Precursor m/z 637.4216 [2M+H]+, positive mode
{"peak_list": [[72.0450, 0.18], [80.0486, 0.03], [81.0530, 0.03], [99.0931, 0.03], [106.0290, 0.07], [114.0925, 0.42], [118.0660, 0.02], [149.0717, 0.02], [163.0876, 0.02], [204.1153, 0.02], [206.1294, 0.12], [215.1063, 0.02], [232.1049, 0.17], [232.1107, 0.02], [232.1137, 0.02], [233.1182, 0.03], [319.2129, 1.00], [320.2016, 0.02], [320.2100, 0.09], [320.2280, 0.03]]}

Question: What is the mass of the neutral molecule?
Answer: 318.2056
Question: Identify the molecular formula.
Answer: C17H26N4O2
Question: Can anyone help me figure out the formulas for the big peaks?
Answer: 319.2129 C17H27N4O2+; 206.1294 C11H16N3O+; 114.0925 C6H12NO+; 106.0290 C6H4NO+; 80.0486 C5H6N+; 72.0450 C3H6NO+
Question: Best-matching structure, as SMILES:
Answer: CCN(C(=O)N1CCCN(C(=O)c2ccncc2)CC1)C(C)C
Question: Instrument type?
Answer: Bruker timsTOF Pro 2
Question: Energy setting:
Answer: 60 eV
Question: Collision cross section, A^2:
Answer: 259.4
